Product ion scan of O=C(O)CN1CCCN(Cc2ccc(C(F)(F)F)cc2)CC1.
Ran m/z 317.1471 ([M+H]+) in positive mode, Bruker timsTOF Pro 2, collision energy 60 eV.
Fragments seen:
70.066 28 C4H8N+
83.029 22
98.084 24 C5H10N2+
109.045 457 C7H6F+
116.071 38 C5H10NO2+
119.029 58 C8H4F+
139.036 56 C8H5F2+
159.042 999 C8H6F3+
Collision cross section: 168.8
